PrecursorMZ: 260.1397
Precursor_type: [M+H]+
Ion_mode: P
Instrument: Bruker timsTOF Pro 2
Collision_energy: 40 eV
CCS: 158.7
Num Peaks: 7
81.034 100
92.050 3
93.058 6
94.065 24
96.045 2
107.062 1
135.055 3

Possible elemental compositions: C6H19ClFN7O (+0.2 ppm), C14H17N3O2 (+1.3 ppm), C11H18FN3O3 (-3.1 ppm), C11H21ClF3N (+3.7 ppm), C13H22ClNO2 (-5.7 ppm); 12 CHNOPSFCl formulas within 10 ppm. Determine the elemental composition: C14H17N3O2. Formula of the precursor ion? C14H18N3O2+. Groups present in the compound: amide, primary amine, pyridine, furan. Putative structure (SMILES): CC(N)C(=O)N(Cc1cccnc1)Cc1ccco1.
